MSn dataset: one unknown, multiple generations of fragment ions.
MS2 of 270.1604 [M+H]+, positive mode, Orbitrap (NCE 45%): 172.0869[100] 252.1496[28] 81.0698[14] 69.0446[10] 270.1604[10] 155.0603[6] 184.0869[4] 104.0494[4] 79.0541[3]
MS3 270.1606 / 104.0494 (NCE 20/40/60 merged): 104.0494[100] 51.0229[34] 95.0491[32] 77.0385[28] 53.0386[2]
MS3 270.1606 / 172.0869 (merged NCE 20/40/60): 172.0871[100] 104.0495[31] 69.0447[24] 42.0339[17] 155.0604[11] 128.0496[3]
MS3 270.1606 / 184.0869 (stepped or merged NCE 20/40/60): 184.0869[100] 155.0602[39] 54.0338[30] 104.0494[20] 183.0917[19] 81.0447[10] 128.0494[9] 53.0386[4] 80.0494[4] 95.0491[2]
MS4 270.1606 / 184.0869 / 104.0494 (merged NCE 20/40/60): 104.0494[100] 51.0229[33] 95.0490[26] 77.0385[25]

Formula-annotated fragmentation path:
C16H20N3O+, minus C6H10O gives C10H10N3+
C16H20N3O+, minus C5H10O gives C11H10N3+
Which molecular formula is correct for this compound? C16H19N3O
Please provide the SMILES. OC1CCCCC1Nc1ccnc(-c2ccccc2)n1
